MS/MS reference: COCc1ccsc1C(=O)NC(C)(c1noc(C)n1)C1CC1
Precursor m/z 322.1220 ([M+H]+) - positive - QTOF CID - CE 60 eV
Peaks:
(80.050 22) = C5H6N+
(82.066 26) = C5H8N+
(85.011 56) = C4H5S+
(92.050 73) = C6H6N+
(96.045 15) = C5H6NO+
(97.011 32) = C5H5S+
(109.077 16) = C6H9N2+
(110.990 14) = C5H3OS+
(112.022 35) = C5H6NS+
(122.006 33) = C6H4NS+
(125.006 92) = C6H5OS+
(140.017 100) = C6H6NOS+
CCS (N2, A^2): 171.0
